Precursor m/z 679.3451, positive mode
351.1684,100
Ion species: [2M+Na]+
Suggest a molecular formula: C19H24N2O3
Substructure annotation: amide; tertiary amine; benzene ring; morpholine; furan
Top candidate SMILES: c1(C(=O)N(C)CC2OCCN(C)C2c2ccccc2)occc1C
Chemical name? N,3-dimethyl-N-{[(2S,3S)-4-methyl-3-phenylmorpholin-2-yl]methyl}furan-2-carboxamide
Which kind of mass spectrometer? Bruker timsTOF Pro 2
Which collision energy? 40 eV
CCS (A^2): 258.0
